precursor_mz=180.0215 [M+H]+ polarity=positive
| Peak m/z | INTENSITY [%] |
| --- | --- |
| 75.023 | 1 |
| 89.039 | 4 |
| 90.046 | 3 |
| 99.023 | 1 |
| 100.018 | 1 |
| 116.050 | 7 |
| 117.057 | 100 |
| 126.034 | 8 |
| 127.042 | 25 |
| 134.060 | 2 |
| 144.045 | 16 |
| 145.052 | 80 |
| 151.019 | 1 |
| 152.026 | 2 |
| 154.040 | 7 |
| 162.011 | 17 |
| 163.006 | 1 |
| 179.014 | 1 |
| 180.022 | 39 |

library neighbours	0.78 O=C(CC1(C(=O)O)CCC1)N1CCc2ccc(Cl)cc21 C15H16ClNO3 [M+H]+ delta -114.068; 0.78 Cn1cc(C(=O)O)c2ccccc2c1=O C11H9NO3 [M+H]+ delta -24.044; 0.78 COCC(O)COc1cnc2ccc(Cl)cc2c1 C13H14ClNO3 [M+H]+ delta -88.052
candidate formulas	C4H3F2N3O3 (-0.1 ppm), C9H6ClNO (+2.4 ppm), C8H6NO2P (+3.4 ppm), C6H7ClFNO2 (-4.0 ppm); 5 CHNOPSFCl formulas within 5 ppm
formula	C9H6ClNO
fragments	145.052 C9H7NO+; 127.042 C9H5N+; 117.057 C8H7N+
rdbe	7
class	Quinolines and derivatives / Haloquinolines
smiles	Oc1ccc(Cl)c2cccnc12
name	5-CHLORO-8-HYDROXYQUINOLINE
instrument	Orbitrap ID-X
collision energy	60% (normalized)
